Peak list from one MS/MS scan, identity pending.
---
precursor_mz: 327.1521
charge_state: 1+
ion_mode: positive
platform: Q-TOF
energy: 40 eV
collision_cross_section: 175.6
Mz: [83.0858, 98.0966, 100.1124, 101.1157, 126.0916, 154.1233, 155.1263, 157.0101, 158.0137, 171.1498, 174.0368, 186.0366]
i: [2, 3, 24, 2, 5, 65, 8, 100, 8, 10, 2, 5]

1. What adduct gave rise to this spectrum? [M+H]+
2. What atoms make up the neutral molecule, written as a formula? C16H20F2N2O3
3. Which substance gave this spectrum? N-[3-(azepan-1-yl)-3-oxopropyl]-2,4-difluoro-6-hydroxybenzamide
4. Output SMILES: O=C(NCCC(=O)N1CCCCCC1)c1c(O)cc(F)cc1F
